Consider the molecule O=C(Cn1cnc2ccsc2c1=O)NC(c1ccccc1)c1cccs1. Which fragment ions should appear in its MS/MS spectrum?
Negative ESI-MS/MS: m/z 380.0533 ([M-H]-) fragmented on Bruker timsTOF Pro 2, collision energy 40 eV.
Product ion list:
81.977  2 / 82.997  6 / 107.991  3 / 137.019  6 / 150.997  100 / 165.013  38
